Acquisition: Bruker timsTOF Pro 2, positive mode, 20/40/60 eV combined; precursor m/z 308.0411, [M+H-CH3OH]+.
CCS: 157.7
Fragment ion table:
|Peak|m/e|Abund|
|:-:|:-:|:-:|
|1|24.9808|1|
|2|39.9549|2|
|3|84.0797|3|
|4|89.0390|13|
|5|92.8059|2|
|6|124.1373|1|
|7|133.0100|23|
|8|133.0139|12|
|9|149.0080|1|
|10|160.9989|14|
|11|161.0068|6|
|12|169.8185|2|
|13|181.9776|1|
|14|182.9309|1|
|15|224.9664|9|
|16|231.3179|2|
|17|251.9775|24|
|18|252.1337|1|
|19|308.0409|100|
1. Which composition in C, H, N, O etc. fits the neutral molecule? C15H17NO4S2
2. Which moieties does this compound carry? ester; methoxy; sulfonamide; benzene ring; piperidine; thiophene
3. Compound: methyl 3-(piperidine-1-sulfonyl)-1-benzothiophene-2-carboxylate
4. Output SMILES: c12ccccc1c(S(=O)(=O)N1CCCCC1)c(C(=O)OC)s2
